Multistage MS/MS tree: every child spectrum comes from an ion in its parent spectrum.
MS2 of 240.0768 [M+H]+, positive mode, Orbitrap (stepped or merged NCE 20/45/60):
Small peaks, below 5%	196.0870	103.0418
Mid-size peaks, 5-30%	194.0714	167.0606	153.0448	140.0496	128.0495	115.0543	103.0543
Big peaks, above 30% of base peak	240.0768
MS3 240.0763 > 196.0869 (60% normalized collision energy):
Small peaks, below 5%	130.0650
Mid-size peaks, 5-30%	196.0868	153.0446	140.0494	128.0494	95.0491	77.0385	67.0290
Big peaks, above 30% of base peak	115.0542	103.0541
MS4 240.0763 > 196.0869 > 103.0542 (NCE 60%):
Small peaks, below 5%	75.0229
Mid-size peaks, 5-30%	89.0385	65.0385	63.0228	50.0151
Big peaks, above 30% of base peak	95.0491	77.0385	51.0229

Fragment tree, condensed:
C13H10N3O2+ -(CO2)-> C12H10N3+
formula	C13H9N3O2
name	7-phenylpyrazolo[1,5-a]pyrimidine-2-carboxylic acid
smiles	O=C(O)c1cc2nccc(-c3ccccc3)n2n1
